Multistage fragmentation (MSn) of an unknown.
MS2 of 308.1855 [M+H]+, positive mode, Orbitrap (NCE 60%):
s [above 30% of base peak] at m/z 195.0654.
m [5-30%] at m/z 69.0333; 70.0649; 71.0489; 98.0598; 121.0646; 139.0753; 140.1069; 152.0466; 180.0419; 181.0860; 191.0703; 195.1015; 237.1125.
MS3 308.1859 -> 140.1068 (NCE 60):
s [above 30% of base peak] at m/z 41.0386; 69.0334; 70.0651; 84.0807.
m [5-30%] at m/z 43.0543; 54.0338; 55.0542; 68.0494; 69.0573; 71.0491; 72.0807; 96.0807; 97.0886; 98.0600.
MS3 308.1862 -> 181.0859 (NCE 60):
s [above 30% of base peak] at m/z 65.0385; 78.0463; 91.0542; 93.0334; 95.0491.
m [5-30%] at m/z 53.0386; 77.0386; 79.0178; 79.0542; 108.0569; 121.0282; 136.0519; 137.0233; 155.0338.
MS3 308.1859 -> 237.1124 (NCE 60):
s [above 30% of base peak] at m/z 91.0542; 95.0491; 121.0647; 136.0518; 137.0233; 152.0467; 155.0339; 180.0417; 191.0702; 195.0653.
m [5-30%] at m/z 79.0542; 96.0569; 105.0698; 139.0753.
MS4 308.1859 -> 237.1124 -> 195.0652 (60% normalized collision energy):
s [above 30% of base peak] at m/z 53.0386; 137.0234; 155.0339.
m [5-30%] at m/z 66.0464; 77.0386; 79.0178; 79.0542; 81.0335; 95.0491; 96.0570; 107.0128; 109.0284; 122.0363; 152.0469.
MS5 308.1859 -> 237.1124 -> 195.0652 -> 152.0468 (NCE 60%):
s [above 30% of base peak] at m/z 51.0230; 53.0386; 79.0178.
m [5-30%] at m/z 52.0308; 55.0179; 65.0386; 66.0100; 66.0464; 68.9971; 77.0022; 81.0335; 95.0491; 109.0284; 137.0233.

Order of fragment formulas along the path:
C17H26NO4+ -(C9H12O3)-> C8H14NO+
C17H26NO4+ -(C7H13NO)-> C10H13O3+
C17H26NO4+ -(C4H9N)-> C13H17O4+ -(C3H6)-> C10H11O4+ -(C2H3O)-> C8H8O3+
Question: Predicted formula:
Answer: C17H25NO4
Question: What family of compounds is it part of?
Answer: Carbonyl compounds
Question: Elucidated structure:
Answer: COc1cc(OC)c(C(=O)CCCN2CCCC2)c(OC)c1
Question: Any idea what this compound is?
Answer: Buflomedil
